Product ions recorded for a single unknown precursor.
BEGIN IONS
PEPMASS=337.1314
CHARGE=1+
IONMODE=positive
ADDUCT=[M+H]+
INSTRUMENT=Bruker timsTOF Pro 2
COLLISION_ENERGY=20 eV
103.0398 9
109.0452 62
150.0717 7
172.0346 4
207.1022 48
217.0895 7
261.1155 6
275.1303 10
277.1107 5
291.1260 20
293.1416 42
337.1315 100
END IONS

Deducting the [M+H]+ adduct from the precursor gives 337.1314 - 1.0073 = 336.1241 Da.
formula_candidates=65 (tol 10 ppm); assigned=C15H17FN4O4; error=+2.2 ppm; rdbe=9
Fragments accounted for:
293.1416 C14H18FN4O2+, loss of carbon dioxide (CO2)
291.1260 C14H16FN4O2+, loss of formic acid (or H2O + CO) (CH2O2)
277.1107 C13H14FN4O2+, loss of C2H4O2
275.1303 C14H16FN4O+, loss of CH2O3
261.1155 C13H14FN4O+, loss of C2H4O3
217.0895 C11H10FN4+, loss of C4H8O4
109.0452 C7H6F+, loss of C8H12N4O4; fluorobenzyl
103.0398 C4H7O3+, loss of C11H11FN4O
Cleaved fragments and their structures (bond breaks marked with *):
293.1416 *C(C)(OC)C(=O)Nc1nnn(Cc2ccccc2F)c1C
291.1260 *C(C)(OC)C(=O)Nc1nnn(Cc2ccccc2F)c1C
261.1155 *C(*)(C)C(=O)Nc1nnn(Cc2ccccc2F)c1C
109.0452 *Cc1ccccc1F
In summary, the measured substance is c1(C)c(NC(=O)C(C)(OC)C(=O)O)nnn1Cc1ccccc1F, of composition C15H17FN4O4.
Isomers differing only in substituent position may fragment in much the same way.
